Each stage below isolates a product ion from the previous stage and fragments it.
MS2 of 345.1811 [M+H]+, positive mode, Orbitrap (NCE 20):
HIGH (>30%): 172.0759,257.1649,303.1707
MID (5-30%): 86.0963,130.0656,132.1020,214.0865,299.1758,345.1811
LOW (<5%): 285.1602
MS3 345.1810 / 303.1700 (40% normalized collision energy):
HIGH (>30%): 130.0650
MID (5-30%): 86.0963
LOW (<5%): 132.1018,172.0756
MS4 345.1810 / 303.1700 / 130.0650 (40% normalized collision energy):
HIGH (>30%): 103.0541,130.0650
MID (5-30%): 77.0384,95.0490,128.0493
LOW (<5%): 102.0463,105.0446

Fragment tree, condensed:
C19H25N2O4+, minus C2H2O gives C17H23N2O3+, minus C8H15NO3 gives C9H8N+
Candidate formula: C19H24N2O4. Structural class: Carboxylic acids and derivatives / Amino acids, peptides, and analogues. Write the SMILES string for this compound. CC(=O)c1cn(CCC(=O)NC(CC(C)C)C(=O)O)c2ccccc12.
